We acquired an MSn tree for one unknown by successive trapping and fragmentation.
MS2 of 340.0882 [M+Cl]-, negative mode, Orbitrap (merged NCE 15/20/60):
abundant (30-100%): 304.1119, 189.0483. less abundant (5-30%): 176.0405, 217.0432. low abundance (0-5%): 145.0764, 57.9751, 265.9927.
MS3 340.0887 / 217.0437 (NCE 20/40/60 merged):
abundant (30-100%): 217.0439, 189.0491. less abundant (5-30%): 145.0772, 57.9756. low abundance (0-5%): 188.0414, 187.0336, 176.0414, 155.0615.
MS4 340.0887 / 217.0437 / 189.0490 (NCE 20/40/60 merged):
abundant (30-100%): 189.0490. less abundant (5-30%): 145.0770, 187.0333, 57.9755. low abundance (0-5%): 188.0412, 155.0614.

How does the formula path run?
C15H19ClN3O2S-, minus C4H10ClNO gives C11H9N2OS-, minus CO gives C10H9N2S-
Determine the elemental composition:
C15H19N3O2S
Molecular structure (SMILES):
Cc1ccc2[nH]c(SCC(=O)N3CCOCC3)nc2c1C
